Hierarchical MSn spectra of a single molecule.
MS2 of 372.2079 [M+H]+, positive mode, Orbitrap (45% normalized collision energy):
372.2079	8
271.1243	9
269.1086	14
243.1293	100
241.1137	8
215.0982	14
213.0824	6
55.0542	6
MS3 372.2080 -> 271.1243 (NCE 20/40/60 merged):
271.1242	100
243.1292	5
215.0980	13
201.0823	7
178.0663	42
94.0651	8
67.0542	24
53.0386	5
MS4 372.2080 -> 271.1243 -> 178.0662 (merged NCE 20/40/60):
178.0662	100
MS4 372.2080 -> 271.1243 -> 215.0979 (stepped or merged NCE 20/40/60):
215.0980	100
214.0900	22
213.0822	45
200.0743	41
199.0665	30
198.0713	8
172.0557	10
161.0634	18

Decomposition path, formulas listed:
C21H27FN3O2+ -(C5H11NO)-> C16H16FN2O+ -(C6H7N)-> C10H9FNO+
C21H27FN3O2+ -(C5H11NO)-> C16H16FN2O+ -(C3H4O)-> C13H12FN2+
formula: C21H26FN3O2
smiles: N1(c2cc(COC)nc3ccc(F)cc23)CCCC(C(=O)NCC2CC2)C1
